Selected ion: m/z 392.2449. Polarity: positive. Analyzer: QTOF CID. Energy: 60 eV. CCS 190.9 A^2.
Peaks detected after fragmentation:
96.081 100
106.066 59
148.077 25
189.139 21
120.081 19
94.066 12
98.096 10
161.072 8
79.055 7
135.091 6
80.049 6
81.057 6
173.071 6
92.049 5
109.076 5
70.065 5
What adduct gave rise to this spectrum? [M+H]+. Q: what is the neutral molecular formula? C23H29N5O. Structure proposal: Cc1cccn2c(=O)cc(CN(C)C3CCN(CCc4ccncc4)CC3)nc12.
